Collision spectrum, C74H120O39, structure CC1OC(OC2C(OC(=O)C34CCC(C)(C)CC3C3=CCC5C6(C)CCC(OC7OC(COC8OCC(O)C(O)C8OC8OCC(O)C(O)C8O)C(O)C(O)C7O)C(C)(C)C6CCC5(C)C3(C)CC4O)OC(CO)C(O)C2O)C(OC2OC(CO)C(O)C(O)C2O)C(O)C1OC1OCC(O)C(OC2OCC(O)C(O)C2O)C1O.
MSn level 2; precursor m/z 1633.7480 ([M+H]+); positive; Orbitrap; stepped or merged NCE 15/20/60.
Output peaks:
tall, 30-100% | 273.0977, 279.1074, 295.1019, 309.1176
